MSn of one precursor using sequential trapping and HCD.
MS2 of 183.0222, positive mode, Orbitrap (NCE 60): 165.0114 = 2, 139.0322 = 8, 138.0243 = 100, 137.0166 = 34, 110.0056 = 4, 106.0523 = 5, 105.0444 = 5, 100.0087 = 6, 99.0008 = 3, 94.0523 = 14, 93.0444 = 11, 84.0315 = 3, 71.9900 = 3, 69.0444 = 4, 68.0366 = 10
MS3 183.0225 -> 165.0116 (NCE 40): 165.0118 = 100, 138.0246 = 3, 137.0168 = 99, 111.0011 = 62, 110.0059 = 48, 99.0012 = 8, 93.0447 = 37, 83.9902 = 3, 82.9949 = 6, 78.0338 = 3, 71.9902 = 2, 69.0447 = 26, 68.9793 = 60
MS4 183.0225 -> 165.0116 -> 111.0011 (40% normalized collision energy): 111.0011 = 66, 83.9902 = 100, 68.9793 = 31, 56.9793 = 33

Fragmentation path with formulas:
C7H7N2O2S+ -(H2O)-> C7H5N2OS+ -(C3H2O)-> C4H3N2S+
adduct	[M+H]+
formula	C7H6N2O2S
name	2-{imidazo[2,1-b][1,3]thiazol-3-yl}acetic acid
smiles	O=C(O)Cc1csc2nccn12
